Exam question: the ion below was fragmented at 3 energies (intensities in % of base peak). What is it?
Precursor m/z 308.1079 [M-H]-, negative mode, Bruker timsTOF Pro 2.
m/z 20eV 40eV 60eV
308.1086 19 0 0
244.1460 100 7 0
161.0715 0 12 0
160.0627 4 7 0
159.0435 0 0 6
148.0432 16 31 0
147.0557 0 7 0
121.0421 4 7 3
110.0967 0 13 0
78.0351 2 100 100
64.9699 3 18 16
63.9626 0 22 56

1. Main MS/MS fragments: 161.0715 C9H9N2O-, 148.0432 C5H10NO2S-, 78.0351 C5H4N-, 64.9699 HO2S-, 63.9626 O2S-
2. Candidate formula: C14H19N3O3S
3. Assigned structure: C(=O)(c1cccnc1)N1CC(S(=O)(=O)NC2CCCC2)C1
4. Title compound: N-cyclopentyl-1-(pyridine-3-carbonyl)azetidine-3-sulfonamide
